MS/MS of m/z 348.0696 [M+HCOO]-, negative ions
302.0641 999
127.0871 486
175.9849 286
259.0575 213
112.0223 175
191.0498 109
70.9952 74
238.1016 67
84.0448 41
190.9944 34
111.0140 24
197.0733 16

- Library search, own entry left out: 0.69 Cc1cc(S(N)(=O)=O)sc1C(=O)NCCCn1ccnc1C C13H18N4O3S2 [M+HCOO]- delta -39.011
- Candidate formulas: C11H17N3O3S2 (+0.9 ppm), C10H20Cl2FN3S (-8.3 ppm), C8H19Cl2N5OS (+8.8 ppm); 52 CHNOPSFCl formulas within 10 ppm
- Give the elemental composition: C11H17N3O3S2
- Determine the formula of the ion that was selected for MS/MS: C12H18N3O5S2-
- Determine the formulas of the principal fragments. 302.0641 C11H16N3O3S2-, 259.0575 C10H15N2O2S2-, 175.9849 C5H6NO2S2-, 127.0871 C6H11N2O-, 112.0223 C5H6NS-
- Notes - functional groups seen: amide; sulfonamide; pyrrolidine; thiazole
- Enter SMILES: C1C(C)C(C(N)=O)CN1S(=O)(=O)c1sc(C)nc1C
- Instrument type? Bruker timsTOF Pro 2
- Which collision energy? stepped 20/40/60 eV
- Collision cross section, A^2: 170.5
